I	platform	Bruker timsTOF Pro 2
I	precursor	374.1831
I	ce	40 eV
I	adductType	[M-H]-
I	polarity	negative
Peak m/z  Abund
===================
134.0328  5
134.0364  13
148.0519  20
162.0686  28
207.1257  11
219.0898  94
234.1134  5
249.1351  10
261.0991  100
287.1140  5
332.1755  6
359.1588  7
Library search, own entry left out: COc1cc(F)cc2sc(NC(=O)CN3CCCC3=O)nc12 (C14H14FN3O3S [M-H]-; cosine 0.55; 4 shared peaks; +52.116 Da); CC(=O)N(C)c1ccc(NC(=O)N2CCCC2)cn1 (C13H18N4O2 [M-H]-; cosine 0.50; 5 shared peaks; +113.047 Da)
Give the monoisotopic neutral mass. 375.1907
What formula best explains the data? C18H25N5O4
Key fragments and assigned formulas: 261.0991 C12H13N4O3-; 219.0898 C10H11N4O2-; 162.0686 C8H8N3O-; 148.0519 C7H6N3O-; 134.0364 C6H4N3O-
Precursor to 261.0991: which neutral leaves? C6H11NO
Deduced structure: COc1ccc(NC(=O)C2CCNC(=O)C2)c(N2CCN(C(C)=O)CC2)n1
